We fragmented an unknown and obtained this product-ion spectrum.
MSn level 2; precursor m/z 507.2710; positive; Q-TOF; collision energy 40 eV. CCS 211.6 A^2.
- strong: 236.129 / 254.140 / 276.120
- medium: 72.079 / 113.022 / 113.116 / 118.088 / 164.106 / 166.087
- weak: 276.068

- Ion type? [2M+H]+
- Deduce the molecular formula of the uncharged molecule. C13H19NO4
- State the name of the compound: 2-{cyclopropyl[(oxolan-3-yl)methyl]carbamoyl}cyclopropane-1-carboxylic acid
- Inferred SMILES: O=C(O)C1CC1C(=O)N(CC1CCOC1)C1CC1
